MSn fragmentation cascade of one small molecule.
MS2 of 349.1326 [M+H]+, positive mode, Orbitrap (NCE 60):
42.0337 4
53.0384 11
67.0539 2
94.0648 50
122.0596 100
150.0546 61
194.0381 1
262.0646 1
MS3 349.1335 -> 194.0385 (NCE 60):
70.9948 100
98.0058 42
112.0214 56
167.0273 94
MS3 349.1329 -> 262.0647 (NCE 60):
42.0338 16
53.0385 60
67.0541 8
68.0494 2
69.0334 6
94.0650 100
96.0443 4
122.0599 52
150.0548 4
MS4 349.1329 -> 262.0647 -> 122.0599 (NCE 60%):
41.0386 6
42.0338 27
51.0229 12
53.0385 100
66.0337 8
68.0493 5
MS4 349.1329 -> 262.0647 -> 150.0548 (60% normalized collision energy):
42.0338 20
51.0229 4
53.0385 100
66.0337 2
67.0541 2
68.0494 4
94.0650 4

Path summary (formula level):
C16H21N4O3S+ -(C8H13NO2)-> C8H8N3OS+
C16H21N4O3S+ -(C4H9NO)-> C12H12N3O2S+ -(C5H4N2OS)-> C7H8NO+
C16H21N4O3S+ -(C4H9NO)-> C12H12N3O2S+ -(C4H4N2S)-> C8H8NO2+
Top-ranked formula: C16H20N4O3S
Structure, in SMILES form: Cc1nc(C2CC2)oc1C(=O)Nc1nc(CN2CCOCC2)cs1
